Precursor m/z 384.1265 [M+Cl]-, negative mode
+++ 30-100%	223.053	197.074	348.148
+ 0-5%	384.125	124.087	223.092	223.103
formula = C16H23N5O2S
fragments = 348.148 C16H22N5O2S-
groups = amide; urea; thiophene; pyrazole
smiles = CCCn1nccc1NC(=O)NC(CC)C(=O)NCc1cccs1
instrument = Orbitrap ID-X
collision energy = NCE 20%
